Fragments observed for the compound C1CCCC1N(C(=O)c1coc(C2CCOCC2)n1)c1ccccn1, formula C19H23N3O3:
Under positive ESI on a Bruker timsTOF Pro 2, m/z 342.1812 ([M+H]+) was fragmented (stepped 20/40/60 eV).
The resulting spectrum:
342.1821 21 C19H24N3O3+
274.1200 100 C14H16N3O3+
256.1085 8 C14H14N3O2+
180.0666 29 C9H10NO3+
179.0820 13 C9H11N2O2+
162.0659 32 C8H8N3O+
152.0712 6 C8H10NO2+
150.0557 8 C8H8NO2+
135.0565 5 C7H7N2O+
122.0607 5 C7H8NO+
94.0658 6 C6H8N+
78.0346 9 C5H4N+
